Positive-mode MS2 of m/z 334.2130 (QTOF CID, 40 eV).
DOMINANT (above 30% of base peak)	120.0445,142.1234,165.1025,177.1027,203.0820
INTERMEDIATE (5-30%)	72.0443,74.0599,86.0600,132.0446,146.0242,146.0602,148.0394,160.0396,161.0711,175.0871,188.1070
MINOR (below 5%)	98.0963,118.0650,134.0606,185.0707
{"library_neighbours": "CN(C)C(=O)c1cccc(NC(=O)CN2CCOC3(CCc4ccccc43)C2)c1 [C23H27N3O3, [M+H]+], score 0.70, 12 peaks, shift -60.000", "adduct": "[M+H]+", "formula": "C18H27N3O3", "fragments": "203.0820 C11H11N2O2+; 188.1070 C12H14NO+; 177.1027 C10H13N2O+; 165.1025 C9H13N2O+; 142.1234 C8H16NO+; 132.0446 C8H6NO+; 120.0445 C7H6NO+; 72.0443 C3H6NO+", "rdbe": "7", "groups": "amide; tertiary amine; benzene ring; morpholine", "smiles": "CCC1(C)COCCN1CC(=O)Nc1cccc(C(=O)N(C)C)c1", "name": "3-[2-(3-ethyl-3-methylmorpholin-4-yl)acetamido]-N,N-dimethylbenzamide"}
